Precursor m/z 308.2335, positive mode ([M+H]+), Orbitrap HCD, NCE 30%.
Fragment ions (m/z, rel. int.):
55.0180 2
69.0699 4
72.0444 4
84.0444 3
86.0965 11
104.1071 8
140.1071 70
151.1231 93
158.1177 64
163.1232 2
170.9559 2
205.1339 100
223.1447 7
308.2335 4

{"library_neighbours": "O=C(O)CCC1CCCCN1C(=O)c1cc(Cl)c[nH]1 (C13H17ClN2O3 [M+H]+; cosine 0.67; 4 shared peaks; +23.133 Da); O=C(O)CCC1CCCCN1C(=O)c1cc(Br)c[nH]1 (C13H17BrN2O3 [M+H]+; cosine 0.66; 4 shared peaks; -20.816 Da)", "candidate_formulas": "C17H29N3O2 (+0.8 ppm), C10H29N9S (-1.4 ppm), C14H30FN3O3 (-2.9 ppm); 5 CHNOPSFCl formulas within 5 ppm", "formula": "C17H29N3O2", "groups": "amide; alcohol; pyrazole", "smiles": "C=C(C)Cc1c(C)nn(CCC(=O)NC(CO)C(C)C)c1C"}
